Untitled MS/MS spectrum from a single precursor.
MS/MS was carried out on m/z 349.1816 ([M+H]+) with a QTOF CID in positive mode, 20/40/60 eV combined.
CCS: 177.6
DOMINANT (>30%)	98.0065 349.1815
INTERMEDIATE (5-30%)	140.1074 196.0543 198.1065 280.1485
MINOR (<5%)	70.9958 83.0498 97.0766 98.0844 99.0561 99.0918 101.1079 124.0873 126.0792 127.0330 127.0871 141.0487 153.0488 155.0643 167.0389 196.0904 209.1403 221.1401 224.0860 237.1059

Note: [M+H]+ assumed; M = 349.1816 - 1.0073 = 348.1743 Da.
Exam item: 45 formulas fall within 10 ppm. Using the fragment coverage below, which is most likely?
C13H25FN6O2S -0.1 ppm, 96%
C14H29N4O2PS -1.6 ppm, 94%
C16H24N6OS +3.1 ppm, 94%
C13H28N6OS2 -6.5 ppm, 77%
Result: C16H24N6OS (+3.1 ppm, RDBE 8). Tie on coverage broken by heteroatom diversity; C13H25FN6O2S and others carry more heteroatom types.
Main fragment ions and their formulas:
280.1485 C14H22N3OS+, loss of C2H3N3
198.1065 C9H16N3S+, loss of C7H9N3O
196.0543 C8H10N3OS+, loss of C8H15N3
140.1074 C8H14NO+, loss of C8H11N5S
98.0065 C4H4NS+, loss of C12H21N5O
Likely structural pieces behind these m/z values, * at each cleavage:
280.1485 *C(C(=O)N1CCCN(Cc2cscn2)CC1)C(C)C
198.1065 *N1CCCN(Cc2cscn2)CC1
98.0065 *Cc1cscn1
The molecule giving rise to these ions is CC(C)C(C(=O)N1CCCN(Cc2cscn2)CC1)n1cncn1 (C16H24N6OS).
